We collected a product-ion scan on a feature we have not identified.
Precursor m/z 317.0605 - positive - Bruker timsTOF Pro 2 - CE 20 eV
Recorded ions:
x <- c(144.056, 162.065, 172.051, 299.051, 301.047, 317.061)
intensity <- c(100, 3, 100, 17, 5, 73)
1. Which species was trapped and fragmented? [M+H]+
2. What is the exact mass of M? 316.0527
3. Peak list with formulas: 299.051 C15H9ClFN4+; 172.051 C9H6N3O+; 144.056 C8H6N3+
4. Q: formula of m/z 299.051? C15H9ClFN4+
5. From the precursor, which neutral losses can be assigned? H2O (water) to 299.051
6. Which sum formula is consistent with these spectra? C15H10ClFN4O
7. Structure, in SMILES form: n1(-c2ccnc(C(=O)Nc3cc(F)cc(Cl)c3)c2)cccn1
8. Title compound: N-(3-chloro-5-fluorophenyl)-4-(1H-pyrazol-1-yl)pyridine-2-carboxamide
